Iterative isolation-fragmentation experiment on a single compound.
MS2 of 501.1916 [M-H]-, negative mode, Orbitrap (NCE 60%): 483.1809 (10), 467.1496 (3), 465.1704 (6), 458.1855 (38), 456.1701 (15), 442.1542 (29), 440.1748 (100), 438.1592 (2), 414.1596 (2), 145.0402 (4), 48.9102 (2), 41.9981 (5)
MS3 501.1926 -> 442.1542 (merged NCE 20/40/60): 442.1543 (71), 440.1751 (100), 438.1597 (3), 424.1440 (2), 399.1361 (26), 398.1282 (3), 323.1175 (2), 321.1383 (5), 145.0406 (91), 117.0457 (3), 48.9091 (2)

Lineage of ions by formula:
C31H25N4O3- -(C2H5NO)-> C29H20N3O2-
{"formula": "C31H26N4O3", "smiles": "Cc1c(-c2ccc(C(N)=O)c3[nH]c4cc(C(C)(C)O)ccc4c23)cccc1-n1cnc2ccccc2c1=O"}
